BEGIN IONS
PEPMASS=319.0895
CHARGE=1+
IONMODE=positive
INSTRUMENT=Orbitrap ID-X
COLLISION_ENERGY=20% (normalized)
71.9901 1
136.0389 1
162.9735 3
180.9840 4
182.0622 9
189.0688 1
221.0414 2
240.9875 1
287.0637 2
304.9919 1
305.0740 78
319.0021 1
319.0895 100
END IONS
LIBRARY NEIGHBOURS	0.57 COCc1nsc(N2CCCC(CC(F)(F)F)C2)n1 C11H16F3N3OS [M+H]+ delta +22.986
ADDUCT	[M+H]+
NEUTRAL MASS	318.0820
CANDIDATE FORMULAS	C11H18N4O3S2 (+0.6 ppm), C16H12F2N2O3 (+2.0 ppm), C12H16F5O2P (+4.5 ppm); 35 CHNOPSFCl formulas within 5 ppm
FORMULA	C11H18N4O3S2
FRAGMENTS	305.0740 C10H17N4O3S2+; 182.0622 C7H10N4S+
NAME	1-(cyclopropanesulfonyl)-4-[3-(methoxymethyl)-1,2,4-thiadiazol-5-yl]piperazine
SMILES	COCc1nsc(N2CCN(S(=O)(=O)C3CC3)CC2)n1
